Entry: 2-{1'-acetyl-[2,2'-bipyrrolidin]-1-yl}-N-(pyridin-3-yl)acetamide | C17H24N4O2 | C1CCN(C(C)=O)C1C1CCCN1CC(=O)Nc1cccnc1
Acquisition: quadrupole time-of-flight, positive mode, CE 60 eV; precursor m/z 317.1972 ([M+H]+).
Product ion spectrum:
mz,intensity,formula
79.0550,17,C6H7+
95.0610,56,C5H7N2+
96.0812,18,C6H10N+
107.0611,100,C6H7N2+
110.0967,17,C7H12N+
121.0404,36,C6H5N2O+
124.1127,38,C8H14N+
136.1127,17,C9H14N+
Collision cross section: 178.9
